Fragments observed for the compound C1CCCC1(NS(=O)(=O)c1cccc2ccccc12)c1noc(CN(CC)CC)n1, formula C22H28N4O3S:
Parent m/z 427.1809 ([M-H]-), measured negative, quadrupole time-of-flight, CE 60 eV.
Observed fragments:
over 30%: 154.0980. 5 to 30%: 126.0669 127.0545. up to 5%: 68.0016.
